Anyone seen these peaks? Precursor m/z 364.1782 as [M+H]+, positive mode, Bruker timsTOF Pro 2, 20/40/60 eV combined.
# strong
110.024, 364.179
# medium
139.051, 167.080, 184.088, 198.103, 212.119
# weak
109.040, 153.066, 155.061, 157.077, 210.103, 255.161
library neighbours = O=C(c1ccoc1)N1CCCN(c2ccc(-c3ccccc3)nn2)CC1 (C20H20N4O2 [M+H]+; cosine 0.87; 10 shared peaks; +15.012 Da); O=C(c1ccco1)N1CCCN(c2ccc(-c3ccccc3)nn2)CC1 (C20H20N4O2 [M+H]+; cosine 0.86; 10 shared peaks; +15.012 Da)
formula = C20H21N5O2
smiles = N1(C(=O)c2ncoc2C)CCCN(c2ccc(-c3ccccc3)nn2)CC1
